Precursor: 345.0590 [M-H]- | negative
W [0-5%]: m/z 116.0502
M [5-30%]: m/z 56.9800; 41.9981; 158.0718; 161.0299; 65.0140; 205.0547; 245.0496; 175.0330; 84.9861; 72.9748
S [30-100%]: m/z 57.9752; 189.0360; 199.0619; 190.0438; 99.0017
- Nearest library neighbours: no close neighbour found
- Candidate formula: C14H14N6OS2
- Give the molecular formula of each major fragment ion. 190.0438 C9H8N3S-; 99.0017 C3H3N2S-; 57.9752 CNS-
- Identify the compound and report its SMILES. Cc1ccc(-c2nnc(SCC(=O)Nc3nccs3)n2N)cc1
- Instrument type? Orbitrap ID-X
- Collision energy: NCE 60%
